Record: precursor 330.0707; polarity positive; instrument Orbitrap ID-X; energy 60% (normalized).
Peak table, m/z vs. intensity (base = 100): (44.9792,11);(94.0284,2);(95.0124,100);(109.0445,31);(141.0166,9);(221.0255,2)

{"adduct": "[M+H]+", "formula": "C16H12FN3O2S", "diagnostic_ions": "109.0445 = fluorobenzyl", "smiles": "O=C(Nc1ccc(SCc2ccccc2F)nn1)c1ccco1"}
